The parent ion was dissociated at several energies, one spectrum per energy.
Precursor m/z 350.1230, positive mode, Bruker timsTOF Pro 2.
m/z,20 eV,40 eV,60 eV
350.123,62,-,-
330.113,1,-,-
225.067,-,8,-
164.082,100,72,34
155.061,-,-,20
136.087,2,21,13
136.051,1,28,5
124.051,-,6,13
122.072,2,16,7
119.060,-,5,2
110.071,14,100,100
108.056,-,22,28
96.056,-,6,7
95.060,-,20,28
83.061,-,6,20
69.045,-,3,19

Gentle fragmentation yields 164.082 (C8H10N3O+) as the main ion, while stronger fragmentation makes 110.071 (C5H8N3+) the main ion.
Q: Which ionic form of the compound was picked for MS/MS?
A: [M+H]+
Q: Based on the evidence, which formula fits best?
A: C16H14F3N5O
Q: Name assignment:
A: 2-{[1-(1-methyl-1H-pyrazol-4-yl)-2-oxopyrrolidin-3-yl]amino}-5-(trifluoromethyl)benzonitrile
Q: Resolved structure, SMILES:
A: C1(Nc2ccc(C(F)(F)F)cc2C#N)CCN(c2cnn(C)c2)C1=O
